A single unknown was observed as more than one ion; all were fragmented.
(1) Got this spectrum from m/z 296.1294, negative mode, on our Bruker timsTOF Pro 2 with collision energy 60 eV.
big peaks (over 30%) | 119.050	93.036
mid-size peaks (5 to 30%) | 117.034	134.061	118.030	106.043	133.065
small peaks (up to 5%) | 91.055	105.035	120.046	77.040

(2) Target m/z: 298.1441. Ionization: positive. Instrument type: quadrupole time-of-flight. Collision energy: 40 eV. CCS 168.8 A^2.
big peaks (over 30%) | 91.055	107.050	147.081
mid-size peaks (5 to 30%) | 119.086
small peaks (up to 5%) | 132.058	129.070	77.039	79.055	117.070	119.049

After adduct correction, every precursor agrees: 297.1367 from 296.1294 as [M-H]-; 297.1368 from 298.1441 as [M+H]+.
formula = C18H19NO3
fragments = from the [M+H]+ precursor, 147.081 C10H11O+, 132.058 C9H8O+, 119.086 C9H11+, 107.050 C7H7O+, 91.055 C7H7+
smiles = CC(NC(=O)Cc1ccc(O)cc1)C1COc2ccccc21
